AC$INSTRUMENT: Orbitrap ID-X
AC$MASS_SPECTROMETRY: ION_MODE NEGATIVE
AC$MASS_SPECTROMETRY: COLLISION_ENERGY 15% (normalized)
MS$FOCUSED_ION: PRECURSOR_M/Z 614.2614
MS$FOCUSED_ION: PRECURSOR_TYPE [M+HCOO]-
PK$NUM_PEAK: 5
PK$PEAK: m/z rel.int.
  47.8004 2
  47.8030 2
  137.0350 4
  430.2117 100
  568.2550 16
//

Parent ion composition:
C33H36N5O7-
Which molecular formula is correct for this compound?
C32H35N5O5
Identified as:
ML-18
Translate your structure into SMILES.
COc1ccc(C2(CNC(=O)C(Cc3c[nH]c4ccccc34)NC(=O)Nc3ccc([N+](=O)[O-])cc3)CCCCC2)cc1
